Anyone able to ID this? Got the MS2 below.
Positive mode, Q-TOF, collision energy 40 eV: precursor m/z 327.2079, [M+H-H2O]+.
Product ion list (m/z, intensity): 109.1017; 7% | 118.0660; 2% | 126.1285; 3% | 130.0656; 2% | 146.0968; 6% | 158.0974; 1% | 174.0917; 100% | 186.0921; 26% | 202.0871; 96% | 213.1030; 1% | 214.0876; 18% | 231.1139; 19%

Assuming [M+H-H2O]+, what neutral mass results? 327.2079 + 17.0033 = 344.2112 Da.
Candidate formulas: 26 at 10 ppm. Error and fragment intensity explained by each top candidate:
C13H28N8OS +1.5 ppm, 90%
C20H28N2O3 +3.5 ppm, 100%
C10H26F2N8O3 +4.6 ppm, 97%
C14H29N6O2P +6.5 ppm, 90%
Since C20H28N2O3 explains more fragment intensity than any rival, it was chosen (+3.5 ppm, RDBE 8).
How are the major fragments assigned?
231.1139 C13H15N2O2+, loss of C7H12
214.0876 C13H12NO2+, loss of C7H15N
202.0871 C12H12NO2+, loss of C8H15N
186.0921 C12H12NO+, loss of C8H15NO
174.0917 C11H12NO+, loss of C9H15NO
146.0968 C10H12N+, loss of C10H15NO2
126.1285 C8H16N+, loss of C12H11NO2
109.1017 C8H13+, loss of C12H14N2O2
Here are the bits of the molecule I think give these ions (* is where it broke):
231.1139 *CNC(=O)Cc1cccc(N2CCCC2=O)c1
202.0871 *C(=O)Cc1cccc(N2CCCC2=O)c1
174.0917 *Cc1cccc(N2CCCC2=O)c1
126.1285 *NCC1(*)CCCC1(C)C
The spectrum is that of N-[(1-hydroxy-2,2-dimethylcyclopentyl)methyl]-2-[3-(2-oxopyrrolidin-1-yl)phenyl]acetamide, C20H28N2O3, SMILES CC1(C)CCCC1(O)CNC(=O)Cc1cccc(N2CCCC2=O)c1.
